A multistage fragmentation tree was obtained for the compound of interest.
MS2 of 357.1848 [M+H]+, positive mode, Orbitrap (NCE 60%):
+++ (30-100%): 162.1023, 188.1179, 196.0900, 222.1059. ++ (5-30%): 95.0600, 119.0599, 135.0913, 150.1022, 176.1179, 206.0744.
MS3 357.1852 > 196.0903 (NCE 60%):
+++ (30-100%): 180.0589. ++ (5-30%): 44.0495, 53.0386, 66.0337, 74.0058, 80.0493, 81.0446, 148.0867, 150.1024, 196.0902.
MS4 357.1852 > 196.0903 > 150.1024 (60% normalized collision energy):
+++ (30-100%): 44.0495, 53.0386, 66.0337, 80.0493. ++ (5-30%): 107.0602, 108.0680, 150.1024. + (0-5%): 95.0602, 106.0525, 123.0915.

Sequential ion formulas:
C18H25N6S+ -(C9H11N3)-> C9H14N3S+ -(CH2S)-> C8H12N3+
Formula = C18H24N6S
Smiles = CSc1nc(C)c(C)c(N2CCN(c3ccnc(C4CC4)n3)CC2)n1
